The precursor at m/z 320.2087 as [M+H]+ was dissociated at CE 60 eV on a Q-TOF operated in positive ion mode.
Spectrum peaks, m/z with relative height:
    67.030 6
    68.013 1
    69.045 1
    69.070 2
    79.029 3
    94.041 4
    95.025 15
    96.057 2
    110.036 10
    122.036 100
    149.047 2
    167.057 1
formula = C16H25N5O2
fragments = 122.036 C5H4N3O+; 110.036 C4H4N3O+; 95.025 C4H3N2O+; 94.041 C4H4N3+; 79.029 C4H3N2+; 67.030 C3H3N2+
smiles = CN(C(=O)Nc1cnn(CC(=O)NC2CCCC2)c1)C1CCC1
